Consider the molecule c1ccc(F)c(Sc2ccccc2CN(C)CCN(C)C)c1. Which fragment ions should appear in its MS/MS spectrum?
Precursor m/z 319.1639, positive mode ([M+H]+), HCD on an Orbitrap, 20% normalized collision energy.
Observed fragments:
large: 319.1644 [C18H24FN2S+], 274.1062 [C16H17FNS+], 72.0807 [C4H10N+]
medium: 217.0485 [C13H10FS+]
small: 215.0334 [C13H8FS+]
